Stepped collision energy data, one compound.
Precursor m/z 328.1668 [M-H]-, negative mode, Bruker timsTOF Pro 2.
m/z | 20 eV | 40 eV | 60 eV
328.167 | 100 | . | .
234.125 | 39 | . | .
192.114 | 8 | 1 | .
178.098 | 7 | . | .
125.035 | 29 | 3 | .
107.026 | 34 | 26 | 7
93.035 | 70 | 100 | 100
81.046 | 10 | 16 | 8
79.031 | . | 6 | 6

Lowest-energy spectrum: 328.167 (C18H22N3O3-) on top. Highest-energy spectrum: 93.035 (C6H5O-) on top.
So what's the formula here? C18H23N3O3
Output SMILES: CC1(C)CN(C(=O)Cc2ccn[nH]2)CC(COc2ccccc2)O1
